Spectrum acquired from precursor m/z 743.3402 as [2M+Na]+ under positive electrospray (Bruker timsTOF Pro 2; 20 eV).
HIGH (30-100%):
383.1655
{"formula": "C19H22F2N4O", "fragments": "383.1655 C19H22F2N4NaO+"}
